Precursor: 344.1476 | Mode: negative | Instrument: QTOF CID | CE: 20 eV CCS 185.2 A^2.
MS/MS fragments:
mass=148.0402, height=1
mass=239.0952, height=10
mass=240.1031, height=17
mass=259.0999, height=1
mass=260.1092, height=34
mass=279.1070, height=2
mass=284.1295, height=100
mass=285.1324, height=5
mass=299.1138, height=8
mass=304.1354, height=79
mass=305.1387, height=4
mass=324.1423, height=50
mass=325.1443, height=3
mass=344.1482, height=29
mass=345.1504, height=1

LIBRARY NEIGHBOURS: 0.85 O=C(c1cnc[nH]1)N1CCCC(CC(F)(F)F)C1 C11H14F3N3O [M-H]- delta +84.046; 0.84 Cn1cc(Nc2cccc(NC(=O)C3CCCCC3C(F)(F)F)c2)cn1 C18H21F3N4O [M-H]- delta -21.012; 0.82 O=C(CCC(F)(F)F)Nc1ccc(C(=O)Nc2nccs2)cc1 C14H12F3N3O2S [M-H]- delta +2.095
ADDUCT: [M-H]-
FORMULA: C17H22F3NO3
FRAGMENTS: 324.1423 C17H20F2NO3-; 304.1354 C17H19FNO3-; 299.1138 C15H16F3NO2-; 284.1295 C17H18NO3-; 260.1092 C15H15FNO2-; 240.1031 C15H14NO2-
SMILES: Cc1cc(NC(=O)C2CCCCC2C(F)(F)F)ccc1OCCO
